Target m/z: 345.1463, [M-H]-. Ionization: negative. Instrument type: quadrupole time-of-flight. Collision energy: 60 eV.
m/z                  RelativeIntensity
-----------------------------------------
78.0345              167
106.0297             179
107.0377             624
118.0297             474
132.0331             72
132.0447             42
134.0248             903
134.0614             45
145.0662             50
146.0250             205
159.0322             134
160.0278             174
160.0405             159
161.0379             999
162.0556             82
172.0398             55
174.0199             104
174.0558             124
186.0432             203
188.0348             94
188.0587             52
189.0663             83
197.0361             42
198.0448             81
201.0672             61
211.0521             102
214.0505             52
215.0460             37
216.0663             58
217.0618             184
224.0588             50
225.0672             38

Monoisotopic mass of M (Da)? 346.1529
PRECURSOR_FORMULA: C18H21N2O5-
Major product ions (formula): 217.0618 C11H9N2O3-, 146.0250 C8H4NO2-, 118.0297 C7H4NO-, 107.0377 C6H5NO-, 106.0297 C6H4NO-
Which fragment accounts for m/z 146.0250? C8H4NO2-
Neutral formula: C18H22N2O5
What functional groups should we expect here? ester; amide; methoxy; benzene ring
Please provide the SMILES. COC(=O)C1CC(C(=O)Nc2ccc(OC)cc2C(=O)NC2CC2)C1
